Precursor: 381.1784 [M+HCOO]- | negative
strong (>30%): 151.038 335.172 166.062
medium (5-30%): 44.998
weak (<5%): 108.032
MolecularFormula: C16H24N4O4
Structure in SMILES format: C1(C)(C)OC(C)(C)CC1NC(=O)Nc1cnc(OC)c(C(N)=O)c1
Which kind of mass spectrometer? Orbitrap ID-X
Energy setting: stepped or merged NCE 15/20/60
